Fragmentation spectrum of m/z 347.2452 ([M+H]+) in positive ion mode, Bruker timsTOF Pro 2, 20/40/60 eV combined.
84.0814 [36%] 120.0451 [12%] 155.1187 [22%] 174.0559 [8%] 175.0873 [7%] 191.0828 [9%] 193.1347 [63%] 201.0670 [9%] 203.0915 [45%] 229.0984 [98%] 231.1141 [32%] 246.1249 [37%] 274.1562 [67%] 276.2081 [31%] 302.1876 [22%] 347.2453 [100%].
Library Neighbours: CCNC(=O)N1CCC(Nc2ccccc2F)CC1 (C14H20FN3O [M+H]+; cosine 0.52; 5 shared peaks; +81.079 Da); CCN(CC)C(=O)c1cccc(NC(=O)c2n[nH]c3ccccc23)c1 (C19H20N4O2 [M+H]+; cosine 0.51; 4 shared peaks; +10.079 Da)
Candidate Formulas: C18H35ClN2O2 (-2.3 ppm), C19H30N4O2 (+3.0 ppm), C24H30N2 (-8.6 ppm); 15 CHNOPSFCl formulas within 10 ppm
Formula: C19H30N4O2
Neutral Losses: C4H11N (diethylamine) to 274.1562
Diagnostic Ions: 84.0814 = tetrahydropyridinium (piperidine type)
Smiles: CCNC(=O)N1CCC(Nc2cccc(C(=O)N(CC)CC)c2)CC1
Name: 4-{[3-(diethylcarbamoyl)phenyl]amino}-N-ethylpiperidine-1-carboxamide
